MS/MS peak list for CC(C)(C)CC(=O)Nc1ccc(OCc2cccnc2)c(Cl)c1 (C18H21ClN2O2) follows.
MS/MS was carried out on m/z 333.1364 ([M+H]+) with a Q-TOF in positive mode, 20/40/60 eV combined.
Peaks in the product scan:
<pre>
93.0578 [1000] C6H7N+
333.1370 [486] C18H22ClN2O2+
199.0869 [195] C12H11N2O+
92.0499 [138] C6H6N+
297.1602 [132] C18H21N2O2+
226.0736 [27] C13H10N2O2+
143.0139 [21]
</pre>
Collision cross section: 174.8
